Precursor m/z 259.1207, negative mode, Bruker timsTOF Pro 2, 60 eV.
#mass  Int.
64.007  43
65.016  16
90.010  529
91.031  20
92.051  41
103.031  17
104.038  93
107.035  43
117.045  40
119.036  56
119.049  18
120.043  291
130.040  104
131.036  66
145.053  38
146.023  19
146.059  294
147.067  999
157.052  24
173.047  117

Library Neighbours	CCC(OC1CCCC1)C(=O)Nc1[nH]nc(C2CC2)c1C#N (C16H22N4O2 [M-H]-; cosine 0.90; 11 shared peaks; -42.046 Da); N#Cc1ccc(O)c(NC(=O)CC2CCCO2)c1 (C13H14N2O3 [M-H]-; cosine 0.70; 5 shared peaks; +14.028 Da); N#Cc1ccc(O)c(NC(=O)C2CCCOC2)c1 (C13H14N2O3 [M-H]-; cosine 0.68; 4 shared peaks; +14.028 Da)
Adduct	[M-H]-
Candidate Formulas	C13H16N4O2 (+2.5 ppm), C11H21N2O3P (-3.9 ppm), C13H24OS2 (+4.3 ppm), C12H21ClN2O2 (-4.5 ppm); 11 CHNOPSFCl formulas within 10 ppm
Formula	C13H16N4O2
Smiles	C1(c2n[nH]c(NC(=O)COCC3CC3)c2C#N)CC1
